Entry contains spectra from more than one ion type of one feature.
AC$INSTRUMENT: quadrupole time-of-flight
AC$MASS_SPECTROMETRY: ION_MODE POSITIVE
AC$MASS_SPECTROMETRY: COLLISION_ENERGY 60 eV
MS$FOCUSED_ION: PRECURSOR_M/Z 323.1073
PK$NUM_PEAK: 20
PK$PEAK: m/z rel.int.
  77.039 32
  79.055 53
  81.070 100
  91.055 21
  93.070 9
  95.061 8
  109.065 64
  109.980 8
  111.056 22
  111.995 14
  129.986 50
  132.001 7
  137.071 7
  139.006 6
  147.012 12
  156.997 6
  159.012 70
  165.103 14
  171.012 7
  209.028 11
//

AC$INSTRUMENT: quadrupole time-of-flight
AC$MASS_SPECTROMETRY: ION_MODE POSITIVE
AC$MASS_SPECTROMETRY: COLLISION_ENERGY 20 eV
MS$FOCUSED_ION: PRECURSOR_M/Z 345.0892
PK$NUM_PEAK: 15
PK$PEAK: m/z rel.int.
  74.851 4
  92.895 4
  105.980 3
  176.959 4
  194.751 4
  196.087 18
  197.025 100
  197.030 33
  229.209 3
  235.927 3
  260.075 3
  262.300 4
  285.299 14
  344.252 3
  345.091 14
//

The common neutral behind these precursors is 322.1000 from 323.1073 as [M+H]+; 322.1000 from 345.0892 as [M+Na]+.
Deduce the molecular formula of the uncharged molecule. C15H16ClFN4O
Exercise: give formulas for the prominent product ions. from the [M+Na]+ precursor, 197.025 C7H8ClFN2Na+
Resolved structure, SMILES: c1(C)nnc(C23CCCC2CN(c2ncc(Cl)cc2F)C3)o1
